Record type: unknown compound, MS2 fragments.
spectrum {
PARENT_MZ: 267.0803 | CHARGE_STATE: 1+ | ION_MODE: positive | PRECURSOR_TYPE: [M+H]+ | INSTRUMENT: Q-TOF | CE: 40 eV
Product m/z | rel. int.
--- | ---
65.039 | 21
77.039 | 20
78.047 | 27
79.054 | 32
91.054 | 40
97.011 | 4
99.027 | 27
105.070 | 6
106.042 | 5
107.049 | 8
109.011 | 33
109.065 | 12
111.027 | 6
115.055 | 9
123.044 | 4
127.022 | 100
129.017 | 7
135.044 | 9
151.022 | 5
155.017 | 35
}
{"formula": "C12H14N2O3S", "smiles": "S(=O)(=O)(c1cc(C)ccc1OCC)n1ccnc1"}
